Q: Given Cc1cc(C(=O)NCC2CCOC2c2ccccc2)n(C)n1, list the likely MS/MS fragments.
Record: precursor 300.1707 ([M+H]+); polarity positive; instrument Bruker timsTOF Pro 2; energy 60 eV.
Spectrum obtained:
| m/z | height |
| :-: | :-: |
| 81.045 | 7 |
| 91.055 | 18 |
| 95.061 | 7 |
| 97.077 | 19 |
| 109.077 | 7 |
| 115.055 | 6 |
| 123.056 | 100 |
| 128.063 | 14 |
Collision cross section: 171.8
